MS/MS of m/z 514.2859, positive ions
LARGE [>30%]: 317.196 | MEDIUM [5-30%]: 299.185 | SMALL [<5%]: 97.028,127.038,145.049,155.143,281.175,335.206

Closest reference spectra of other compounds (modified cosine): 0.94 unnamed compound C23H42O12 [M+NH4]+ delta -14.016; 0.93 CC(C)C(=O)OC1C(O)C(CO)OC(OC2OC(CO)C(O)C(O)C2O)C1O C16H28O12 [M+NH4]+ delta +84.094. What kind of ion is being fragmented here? [M+NH4]+. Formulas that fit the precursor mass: C22H40O12 (+0.2 ppm), C16H39ClF2N8O3S (-0.3 ppm), C23H39ClF2N2O5 (+1.0 ppm), C17H34F2N10O3S (+3.3 ppm); 105 CHNOPSFCl formulas within 5 ppm. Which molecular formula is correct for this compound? C22H40O12. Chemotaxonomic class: Lipids and lipid-like molecules / Saccharolipids. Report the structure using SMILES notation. CC(C)CCCCCCC(=O)OCC1OC(OC2OC(CO)C(O)C(O)C2O)C(O)C(O)C1O. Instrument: Orbitrap ID-X. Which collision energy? NCE 15%.
